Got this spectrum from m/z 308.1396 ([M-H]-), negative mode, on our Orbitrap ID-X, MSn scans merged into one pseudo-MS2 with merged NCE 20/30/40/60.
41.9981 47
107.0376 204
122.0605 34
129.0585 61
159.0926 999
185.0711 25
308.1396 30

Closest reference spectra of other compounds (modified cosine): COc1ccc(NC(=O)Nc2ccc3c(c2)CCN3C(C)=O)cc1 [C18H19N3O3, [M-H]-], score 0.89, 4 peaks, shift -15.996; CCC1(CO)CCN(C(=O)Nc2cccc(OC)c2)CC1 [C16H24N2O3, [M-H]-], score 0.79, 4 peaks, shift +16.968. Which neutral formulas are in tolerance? C13H19F4N3O (+1.5 ppm), C11H16FN9O (+2.2 ppm), C18H19N3O2 (-2.8 ppm); 14 CHNOPSFCl formulas within 5 ppm. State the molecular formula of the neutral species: C18H19N3O2. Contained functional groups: methoxy; urea; benzene ring; indole. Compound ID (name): 1-[2-(1H-indol-3-yl)ethyl]-3-(2-methoxyphenyl)urea. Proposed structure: COc1ccccc1NC(=O)NCCc1c[nH]c2ccccc12.
